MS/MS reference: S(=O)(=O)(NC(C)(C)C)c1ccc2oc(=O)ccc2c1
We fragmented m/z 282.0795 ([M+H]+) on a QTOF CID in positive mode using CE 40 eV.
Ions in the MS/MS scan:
89.039, 9%
91.055, 23%
102.047, 8% [C8H6+]
117.034, 14% [C8H5O+]
118.042, 45% [C8H6O+]
118.066, 28%
119.049, 26% [C8H7O+]
145.029, 27% [C9H5O2+]
146.037, 63% [C9H6O2+]
226.017, 100% [C9H8NO4S+]
